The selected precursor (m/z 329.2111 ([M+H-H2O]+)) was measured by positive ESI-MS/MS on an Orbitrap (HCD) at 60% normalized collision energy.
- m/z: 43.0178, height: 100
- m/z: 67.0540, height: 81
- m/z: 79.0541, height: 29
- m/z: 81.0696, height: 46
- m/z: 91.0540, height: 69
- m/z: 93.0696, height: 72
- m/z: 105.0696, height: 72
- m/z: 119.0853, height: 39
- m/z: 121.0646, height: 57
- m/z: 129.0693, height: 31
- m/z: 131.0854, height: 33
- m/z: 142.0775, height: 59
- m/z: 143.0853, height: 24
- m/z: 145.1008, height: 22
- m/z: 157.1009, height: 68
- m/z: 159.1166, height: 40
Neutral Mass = 346.2144
Formula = C21H30O4
Fragments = 105.0696 C8H9+, 67.0540 C5H7+, 43.0178 C2H3O+
Class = Steroids and steroid derivatives / Oxosteroids
Smiles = CC(=O)C1=CCC2C3CC=C4CC(O)CC(O)C4(C)C3C(O)CC12C
